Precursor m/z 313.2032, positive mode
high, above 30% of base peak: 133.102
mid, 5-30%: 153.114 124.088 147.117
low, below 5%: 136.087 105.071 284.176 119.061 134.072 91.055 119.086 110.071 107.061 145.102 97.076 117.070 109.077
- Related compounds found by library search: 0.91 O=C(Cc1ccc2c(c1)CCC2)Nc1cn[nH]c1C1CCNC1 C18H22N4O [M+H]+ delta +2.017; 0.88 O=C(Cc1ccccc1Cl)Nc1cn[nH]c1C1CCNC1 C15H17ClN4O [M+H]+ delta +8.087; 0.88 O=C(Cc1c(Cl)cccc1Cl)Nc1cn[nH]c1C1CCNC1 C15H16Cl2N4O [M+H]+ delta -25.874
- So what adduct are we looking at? [M+H]+
- Which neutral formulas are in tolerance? C10H26ClFN8 (+2.0 ppm), C16H29N2O2P (-2.4 ppm), C18H24N4O (+2.9 ppm), C11H21FN10 (+7.9 ppm), C15H28N4OS (-7.9 ppm); 19 CHNOPSFCl formulas within 10 ppm
- Best-fit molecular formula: C18H24N4O
- Predicted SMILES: Cc1cc(C)c(CC(=O)Nc2cn[nH]c2C2CCNC2)c(C)c1
- Instrument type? Bruker timsTOF Pro 2
- Collision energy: 40 eV
- CCS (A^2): 177.7
